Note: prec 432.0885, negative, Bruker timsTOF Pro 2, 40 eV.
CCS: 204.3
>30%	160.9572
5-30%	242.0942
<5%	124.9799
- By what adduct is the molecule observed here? [M-H]-
- Monoisotopic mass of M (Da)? 433.0960
- What's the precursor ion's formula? C21H20Cl2N3O3-
- Formula: C21H21Cl2N3O3
- Elucidated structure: CC(C)c1c(NC(=O)COc2cc(Cl)ccc2Cl)c(=O)n(-c2ccccc2)n1C
